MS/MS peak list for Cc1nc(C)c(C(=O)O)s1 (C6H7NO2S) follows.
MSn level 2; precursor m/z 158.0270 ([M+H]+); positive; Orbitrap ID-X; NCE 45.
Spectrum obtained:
42.0336 [10]; 44.9791 [73]; 46.9948 [8]; 61.0104 [13]; 62.0137 [10]; 62.0180 [3]
63.9974 [63]; 65.0008 [14]; 70.9947 [16]; 73.0103 [100]; 79.0209 [95]; 80.0243 [57]
86.0033 [24]; 114.0370 [64] [C5H8NS+]; 158.0270 [25] [C6H8NO2S+]
